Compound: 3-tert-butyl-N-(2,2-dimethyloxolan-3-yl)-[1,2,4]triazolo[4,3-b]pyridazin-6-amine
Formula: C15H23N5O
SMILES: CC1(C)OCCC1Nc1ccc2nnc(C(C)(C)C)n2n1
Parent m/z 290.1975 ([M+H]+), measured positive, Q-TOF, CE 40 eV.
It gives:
moderate, 5–30 % | 204.1251 [C10H14N5+] 121.0511 [C5H5N4+] 244.1564 [C13H18N5+] 272.1872 [C15H22N5+] 191.1298 245.1621 234.1352 [C11H16N5O+] 275.1735 [C14H21N5O+] 218.1402 [C11H16N5+] 99.0807 [C6H11O+] 274.1661 [C14H20N5O+]
major, > 30 % | 260.1875 [C14H22N5+] 192.1248 [C9H14N5+] 290.1979 [C15H24N5O+] 177.1121 [C9H13N4+] 136.0623 [C5H6N5+]
Ion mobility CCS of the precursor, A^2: 172.0
